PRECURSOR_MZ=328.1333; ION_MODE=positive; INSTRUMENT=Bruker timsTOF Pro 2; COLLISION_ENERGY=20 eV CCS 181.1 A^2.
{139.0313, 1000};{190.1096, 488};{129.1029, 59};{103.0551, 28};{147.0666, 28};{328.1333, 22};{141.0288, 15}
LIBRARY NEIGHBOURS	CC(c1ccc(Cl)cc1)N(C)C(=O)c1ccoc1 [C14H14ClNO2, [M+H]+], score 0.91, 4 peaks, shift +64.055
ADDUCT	[M+H]+
NEUTRAL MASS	327.1251
CANDIDATE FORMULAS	C17H18ClN5 (+2.9 ppm), C9H19F2N7O2S (-8.8 ppm), C11H17N7O5 (-9.5 ppm); 49 CHNOPSFCl formulas within 10 ppm
FORMULA	C17H18ClN5
GROUPS	tertiary amine, nitrile, benzene ring, piperazine, aryl chloride
SMILES	c1cnc(N2CCN(C(C)c3ccc(Cl)cc3)CC2)c(C#N)n1
